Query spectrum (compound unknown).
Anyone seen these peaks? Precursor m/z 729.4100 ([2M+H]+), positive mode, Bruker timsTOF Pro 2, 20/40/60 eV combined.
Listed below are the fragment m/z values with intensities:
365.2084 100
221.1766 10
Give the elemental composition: C20H24N6O
Key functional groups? amide, benzene ring, piperidine, pyrazole
Can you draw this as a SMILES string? O=C(c1n[nH]c2ccccc12)N1CCCC(c2nnc3n2CCCCC3)C1
